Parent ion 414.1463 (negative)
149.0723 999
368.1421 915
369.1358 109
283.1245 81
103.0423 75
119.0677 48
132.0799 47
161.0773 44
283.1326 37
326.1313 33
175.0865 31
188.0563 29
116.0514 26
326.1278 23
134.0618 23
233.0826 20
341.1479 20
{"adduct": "[M+HCOO]-", "candidate_formulas": "C20H20FN3O3 (-2.1 ppm), C11H22F2N7O3P (-2.4 ppm), C15H23F4N3OS (-4.6 ppm), C18H17F2N7 (-8.8 ppm); 77 CHNOPSFCl formulas within 10 ppm", "formula": "C20H20FN3O3", "smiles": "NC(=O)Cc1ccc(NC2CC(=O)N(CCc3ccc(F)cc3)C2=O)cc1", "instrument": "Bruker timsTOF Pro 2", "collision_energy": "20/40/60 eV combined", "ccs": "197.6"}
